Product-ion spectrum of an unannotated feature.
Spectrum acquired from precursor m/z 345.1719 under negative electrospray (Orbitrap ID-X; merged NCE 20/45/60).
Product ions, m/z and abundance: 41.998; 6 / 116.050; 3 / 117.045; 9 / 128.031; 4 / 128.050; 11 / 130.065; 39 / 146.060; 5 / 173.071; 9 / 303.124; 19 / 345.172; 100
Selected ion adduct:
[M-H]-
Which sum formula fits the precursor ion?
C21H21N4O-
Main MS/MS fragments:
303.124 C18H15N4O-; 130.065 C9H8N-; 128.050 C9H6N-
What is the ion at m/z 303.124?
C18H15N4O-
Neutral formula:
C21H22N4O
Chemical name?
2-(1H-INDOL-3-YL)-N-{[1-(PROPAN-2-YL)-1H-1,3-BENZODIAZOL-5-YL]METHYL}ACETAMIDE
Connectivity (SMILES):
CC(C)n1cnc2cc(CNC(=O)Cc3c[nH]c4ccccc34)ccc21
